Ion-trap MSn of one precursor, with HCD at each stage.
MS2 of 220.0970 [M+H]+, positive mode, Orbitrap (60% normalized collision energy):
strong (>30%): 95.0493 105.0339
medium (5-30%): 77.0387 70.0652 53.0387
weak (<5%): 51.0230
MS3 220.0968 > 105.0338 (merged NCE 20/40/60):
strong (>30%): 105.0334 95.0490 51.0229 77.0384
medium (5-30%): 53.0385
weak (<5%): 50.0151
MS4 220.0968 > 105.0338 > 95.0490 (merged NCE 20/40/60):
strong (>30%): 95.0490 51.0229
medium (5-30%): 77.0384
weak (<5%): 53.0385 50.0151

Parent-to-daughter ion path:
C12H14NO3+ -(C5H9NO2)-> C7H5O+
Which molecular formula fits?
C12H13NO3
What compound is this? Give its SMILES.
O=C(O)C1CCCN1C(=O)c1ccccc1
